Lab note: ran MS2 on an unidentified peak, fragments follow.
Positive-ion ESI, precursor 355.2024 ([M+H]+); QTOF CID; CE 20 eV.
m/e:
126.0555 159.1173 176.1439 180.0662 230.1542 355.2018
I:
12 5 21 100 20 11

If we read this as [M+H]+, the neutral should be 355.2024 - 1.0073 = 354.1951 Da.
The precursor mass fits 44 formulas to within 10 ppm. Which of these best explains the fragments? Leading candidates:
C18H27FN2O4 -1.0 ppm, 100%
C21H26N2O3 +2.2 ppm, 100%
C16H27ClN6O +4.6 ppm, 100%
Rather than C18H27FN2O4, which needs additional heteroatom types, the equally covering C21H26N2O3 is selected (+2.2 ppm, RDBE 10).
Assign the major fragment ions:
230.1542 C15H20NO+, loss of C6H7NO2
180.0662 C9H10NO3+, loss of C12H17N
176.1439 C12H18N+, loss of C9H9NO3
159.1173 C12H15+, loss of C9H12N2O3
126.0555 C6H8NO2+, loss of C15H19NO
Fragment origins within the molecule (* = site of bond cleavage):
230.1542 *CCC(=O)N1CCCCC1c1ccc(C)cc1
180.0662 *C(=O)CCn1c(C)cc(O)cc1=O
176.1439 *N1CCCCC1c1ccc(C)cc1
159.1173 *CCCCC(*)c1ccc(C)cc1
Best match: 4-hydroxy-6-methyl-1-{3-[2-(4-methylphenyl)piperidin-1-yl]-3-oxopropyl}-1,2-dihydropyridin-2-one (C21H26N2O3), SMILES C(Cn1c(C)cc(O)cc1=O)C(=O)N1CCCCC1c1ccc(C)cc1
